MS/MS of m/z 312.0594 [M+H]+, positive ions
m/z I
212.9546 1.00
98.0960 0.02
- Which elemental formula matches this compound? C14H18BrNO2
- Assigned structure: COc1ccc(Br)cc1C(=O)N1CCCCCC1
- Name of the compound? azepan-1-yl(5-bromo-2-methoxyphenyl)methanone
- MS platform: Orbitrap ID-X
- Collision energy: 45% (normalized)
